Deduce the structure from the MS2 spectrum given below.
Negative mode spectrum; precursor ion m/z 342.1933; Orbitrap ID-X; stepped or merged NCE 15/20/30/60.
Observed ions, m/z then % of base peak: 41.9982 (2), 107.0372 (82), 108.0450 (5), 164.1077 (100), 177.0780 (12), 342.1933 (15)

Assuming [M-H]-, subtracting the adduct gives 342.1933 + 1.0073 = 343.2006 Da for the neutral.
Accurate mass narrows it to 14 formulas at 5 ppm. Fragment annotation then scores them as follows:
C18H33NOS2 +0.6 ppm, 100%
C18H25N5O2 -0.7 ppm, 100%
C9H27FN9O2P -1.0 ppm, 94%
C17H29NO6 +3.2 ppm, 94%
C15H26FN5O3 -4.1 ppm, 100%
Result: C18H25N5O2 (-0.7 ppm, RDBE 9). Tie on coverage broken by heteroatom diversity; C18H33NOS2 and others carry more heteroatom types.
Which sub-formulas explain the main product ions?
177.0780 C8H9N4O-, loss of C10H15NO
164.1077 C10H14NO-, loss of C8H10N4O
108.0450 C6H6NO-, loss of C12H18N4O
Substructures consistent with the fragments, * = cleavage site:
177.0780 *C(=O)NC1CCc2nc(C)nn2C1
164.1077 *Nc1cccc(OCC(C)C)c1
108.0450 *Nc1cccc(O*)c1
Match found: C18H25N5O2 / Cc1nc2n(n1)CC(NC(=O)Nc1cccc(OCC(C)C)c1)CC2
